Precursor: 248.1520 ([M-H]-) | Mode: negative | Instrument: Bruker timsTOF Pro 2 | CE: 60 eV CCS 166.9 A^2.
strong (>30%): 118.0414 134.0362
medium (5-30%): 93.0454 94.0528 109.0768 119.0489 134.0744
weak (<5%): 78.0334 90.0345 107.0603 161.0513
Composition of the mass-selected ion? C12H18N5O-. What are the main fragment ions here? 109.0768 C6H9N2-; 94.0528 C5H6N2-; 93.0454 C5H5N2-. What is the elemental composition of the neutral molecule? C12H19N5O. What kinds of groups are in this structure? primary amine, pyrazole. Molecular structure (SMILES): CC(C)c1cc(-c2nc(C(N)C(C)C)no2)n[nH]1.
